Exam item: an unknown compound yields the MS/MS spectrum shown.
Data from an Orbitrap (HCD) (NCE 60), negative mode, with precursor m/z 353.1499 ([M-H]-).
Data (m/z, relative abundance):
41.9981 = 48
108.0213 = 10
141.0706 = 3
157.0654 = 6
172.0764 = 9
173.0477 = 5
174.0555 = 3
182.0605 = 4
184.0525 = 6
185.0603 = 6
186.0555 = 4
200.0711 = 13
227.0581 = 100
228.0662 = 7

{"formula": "C20H22N2O4", "smiles": "NC(=O)c1cccc(-c2cc(OC(=O)NC3CCCCC3)ccc2O)c1"}
